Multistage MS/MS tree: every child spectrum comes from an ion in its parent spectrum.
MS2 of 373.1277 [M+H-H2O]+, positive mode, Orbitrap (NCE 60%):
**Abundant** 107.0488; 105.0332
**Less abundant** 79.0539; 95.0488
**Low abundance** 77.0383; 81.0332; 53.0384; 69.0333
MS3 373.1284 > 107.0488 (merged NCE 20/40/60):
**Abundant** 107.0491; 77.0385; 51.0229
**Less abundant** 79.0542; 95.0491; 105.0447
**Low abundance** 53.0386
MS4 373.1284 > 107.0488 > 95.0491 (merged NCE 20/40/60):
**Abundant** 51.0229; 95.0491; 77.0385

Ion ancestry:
C20H21O7+ -(C13H14O6)-> C7H7O+ -(C)-> C6H7O+
Composition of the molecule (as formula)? C20H22O8. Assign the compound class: Organooxygen compounds / Carbohydrates and carbohydrate conjugates. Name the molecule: Populin. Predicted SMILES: O=C(OCC1OC(Oc2ccccc2CO)C(O)C(O)C1O)c1ccccc1.
